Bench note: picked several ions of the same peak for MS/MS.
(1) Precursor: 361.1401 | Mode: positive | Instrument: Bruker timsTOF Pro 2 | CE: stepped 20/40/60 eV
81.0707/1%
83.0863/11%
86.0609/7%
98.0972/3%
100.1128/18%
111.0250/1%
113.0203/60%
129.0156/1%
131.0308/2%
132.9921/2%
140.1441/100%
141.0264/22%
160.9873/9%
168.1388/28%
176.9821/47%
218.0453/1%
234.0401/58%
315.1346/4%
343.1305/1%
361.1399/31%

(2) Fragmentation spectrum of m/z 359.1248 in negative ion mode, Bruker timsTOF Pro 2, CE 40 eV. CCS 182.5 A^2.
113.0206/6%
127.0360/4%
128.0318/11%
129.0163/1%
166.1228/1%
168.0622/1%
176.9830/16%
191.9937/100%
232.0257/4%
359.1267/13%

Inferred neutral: 360.1328 from 361.1401 as [M+H]+, 360.1321 from 359.1248 as [M-H]-
1. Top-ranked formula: C16H22F2N2O3S
2. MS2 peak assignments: from the [M-H]- precursor, 232.0257 C9H8F2NO2S-; 191.9937 C6H4F2NO2S-; 176.9830 C6H3F2O2S-; 113.0206 C6H3F2-
3. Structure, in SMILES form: CC(C)(NS(=O)(=O)c1ccc(F)c(F)c1)C(=O)NCC1CCCC1
